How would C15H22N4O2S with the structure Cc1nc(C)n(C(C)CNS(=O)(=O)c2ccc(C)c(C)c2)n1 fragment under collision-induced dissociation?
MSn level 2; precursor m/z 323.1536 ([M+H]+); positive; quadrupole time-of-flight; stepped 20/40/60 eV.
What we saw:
|Peak m/z|Height|
|-----|-----|
|98.0715|1.00|
|105.0702|0.92|
|323.1544|0.88|
|169.0324|0.25|
|79.0543|0.18|
|77.0386|0.17|
|226.0904|0.17|
|103.0545|0.13|
|133.0765|0.02|
